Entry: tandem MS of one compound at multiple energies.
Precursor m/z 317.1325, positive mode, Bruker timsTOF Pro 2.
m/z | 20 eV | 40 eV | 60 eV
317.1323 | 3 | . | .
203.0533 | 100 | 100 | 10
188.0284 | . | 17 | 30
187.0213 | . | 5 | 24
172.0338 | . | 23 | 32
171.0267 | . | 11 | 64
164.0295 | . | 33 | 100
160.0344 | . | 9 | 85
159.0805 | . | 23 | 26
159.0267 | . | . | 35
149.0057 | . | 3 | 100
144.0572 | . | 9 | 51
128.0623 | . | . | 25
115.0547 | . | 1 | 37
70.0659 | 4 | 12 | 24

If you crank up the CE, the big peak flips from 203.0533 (C12H11OS+) to 149.0057 (C8H5OS+).
Precursor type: [M+H]+. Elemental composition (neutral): C17H20N2O2S. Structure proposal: COc1ccc(-c2csc(CNC(=O)C3CCCN3)c2)cc1.
